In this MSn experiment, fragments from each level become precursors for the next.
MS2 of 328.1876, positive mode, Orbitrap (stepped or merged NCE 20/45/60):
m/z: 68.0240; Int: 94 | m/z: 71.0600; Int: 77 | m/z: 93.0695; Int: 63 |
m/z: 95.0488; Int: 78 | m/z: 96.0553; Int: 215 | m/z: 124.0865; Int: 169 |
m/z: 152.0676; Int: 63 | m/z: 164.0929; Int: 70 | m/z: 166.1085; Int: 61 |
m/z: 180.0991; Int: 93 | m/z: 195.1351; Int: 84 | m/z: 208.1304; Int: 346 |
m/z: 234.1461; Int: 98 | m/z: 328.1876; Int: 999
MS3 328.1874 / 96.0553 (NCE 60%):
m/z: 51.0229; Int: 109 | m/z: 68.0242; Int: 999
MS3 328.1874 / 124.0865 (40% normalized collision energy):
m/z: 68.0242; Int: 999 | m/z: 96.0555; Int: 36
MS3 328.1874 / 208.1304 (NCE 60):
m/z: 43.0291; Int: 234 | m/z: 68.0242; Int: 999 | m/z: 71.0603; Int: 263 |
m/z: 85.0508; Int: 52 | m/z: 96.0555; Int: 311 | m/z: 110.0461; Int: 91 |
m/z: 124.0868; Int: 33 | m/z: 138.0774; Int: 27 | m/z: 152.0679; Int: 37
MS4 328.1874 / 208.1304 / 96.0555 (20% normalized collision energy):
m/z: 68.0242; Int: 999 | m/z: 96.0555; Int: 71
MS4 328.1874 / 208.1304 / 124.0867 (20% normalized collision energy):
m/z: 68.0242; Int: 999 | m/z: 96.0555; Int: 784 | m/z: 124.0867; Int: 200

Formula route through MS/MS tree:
C16H22N7O+, minus C8H8O gives C8H14N7+
adduct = [M+H]+
formula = C16H21N7O
smiles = CCNc1nc(NCC)nc(N(C#N)CCOc2ccccc2)n1
